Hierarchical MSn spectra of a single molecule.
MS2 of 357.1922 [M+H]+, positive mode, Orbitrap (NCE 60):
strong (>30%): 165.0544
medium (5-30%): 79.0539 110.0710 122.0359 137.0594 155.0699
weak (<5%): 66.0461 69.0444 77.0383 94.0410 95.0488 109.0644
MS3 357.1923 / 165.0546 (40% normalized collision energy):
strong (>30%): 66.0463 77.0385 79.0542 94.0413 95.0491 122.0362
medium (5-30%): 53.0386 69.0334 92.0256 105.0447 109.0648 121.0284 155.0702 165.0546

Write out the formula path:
C19H25N4O3+, minus C10H16N4 gives C9H9O3+
Formula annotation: C19H24N4O3
Structure, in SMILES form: COc1ccc(C(=O)N2CCC(Nc3ccnc(C)n3)CC2)cc1OC
